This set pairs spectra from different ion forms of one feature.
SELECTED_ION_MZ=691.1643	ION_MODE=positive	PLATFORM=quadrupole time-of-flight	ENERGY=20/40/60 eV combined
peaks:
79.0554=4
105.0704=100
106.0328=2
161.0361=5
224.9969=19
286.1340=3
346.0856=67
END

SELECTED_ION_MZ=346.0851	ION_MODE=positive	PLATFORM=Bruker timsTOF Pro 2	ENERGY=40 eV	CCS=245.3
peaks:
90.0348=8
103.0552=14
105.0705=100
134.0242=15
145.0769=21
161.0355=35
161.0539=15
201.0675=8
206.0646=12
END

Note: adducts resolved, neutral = 345.0785 from 691.1643 as [2M+H]+; 345.0778 from 346.0851 as [M+H]+.
1. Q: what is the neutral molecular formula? C16H15N3O4S
2. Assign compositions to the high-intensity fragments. from the [2M+H]+ precursor, 346.0856 C16H16N3O4S+; 224.9969 C8H5N2O4S+; 161.0361 C8H5N2O2+; 105.0704 C8H9+; 79.0554 C6H7+
3. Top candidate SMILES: Cc1cccc(CNS(=O)(=O)c2ccc3[nH]c(=O)[nH]c(=O)c3c2)c1
4. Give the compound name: N-[(3-methylphenyl)methyl]-2,4-dioxo-1,2,3,4-tetrahydroquinazoline-6-sulfonamide
